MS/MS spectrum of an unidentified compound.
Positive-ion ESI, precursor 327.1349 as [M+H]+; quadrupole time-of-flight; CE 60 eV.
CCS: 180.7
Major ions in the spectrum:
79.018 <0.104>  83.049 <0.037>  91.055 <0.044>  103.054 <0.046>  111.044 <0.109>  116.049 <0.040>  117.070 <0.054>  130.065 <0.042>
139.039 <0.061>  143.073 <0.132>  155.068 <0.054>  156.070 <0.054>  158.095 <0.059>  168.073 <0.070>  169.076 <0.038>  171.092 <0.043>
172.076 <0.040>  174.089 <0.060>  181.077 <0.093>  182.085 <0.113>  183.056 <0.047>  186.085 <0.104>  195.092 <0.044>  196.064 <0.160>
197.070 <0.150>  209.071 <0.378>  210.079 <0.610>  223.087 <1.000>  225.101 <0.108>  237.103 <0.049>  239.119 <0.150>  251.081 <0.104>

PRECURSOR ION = C18H19N2O4+
FRAGMENTS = 223.087 C14H11N2O+, 210.079 C13H10N2O+, 209.071 C13H9N2O+
FORMULA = C18H18N2O4
GROUPS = ester, methoxy, benzene ring, furan, pyrimidine
NAME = methyl 5-{[4-oxo-6-(propan-2-yl)-3,4-dihydroquinazolin-2-yl]methyl}furan-2-carboxylate
SMILES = COC(=O)c1ccc(Cc2nc3ccc(C(C)C)cc3c(=O)[nH]2)o1
